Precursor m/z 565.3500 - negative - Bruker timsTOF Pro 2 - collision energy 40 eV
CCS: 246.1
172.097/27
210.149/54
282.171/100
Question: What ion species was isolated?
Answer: [2M-H]-
Question: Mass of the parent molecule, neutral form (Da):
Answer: 283.1784
Question: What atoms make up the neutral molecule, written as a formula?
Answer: C15H25NO4
Question: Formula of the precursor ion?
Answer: C30H49N2O8-
Question: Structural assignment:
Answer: O=C(O)CCN(C(=O)C1CCCCC1)C1CCOCC1
